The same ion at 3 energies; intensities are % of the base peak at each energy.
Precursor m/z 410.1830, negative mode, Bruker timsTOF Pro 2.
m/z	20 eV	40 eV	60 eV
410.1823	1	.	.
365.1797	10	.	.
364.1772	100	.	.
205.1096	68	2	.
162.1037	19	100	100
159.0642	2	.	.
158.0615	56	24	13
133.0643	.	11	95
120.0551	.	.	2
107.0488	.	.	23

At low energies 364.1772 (C20H22N5O2-) dominates the spectrum; 162.1037 (C9H12N3-) does so at high energies.
adduct: [M+HCOO]-
fragments: 364.1772 C20H22N5O2-, 205.1096 C10H13N4O-, 162.1037 C9H12N3-, 158.0615 C10H8NO-, 133.0643 C9H9O-
formula: C20H23N5O2
smiles: c1cc(NC(=O)NC2CC(=O)N(c3ccccc3)C2)cnc1N1CCCC1
name: 3-(5-oxo-1-phenylpyrrolidin-3-yl)-1-[6-(pyrrolidin-1-yl)pyridin-3-yl]urea
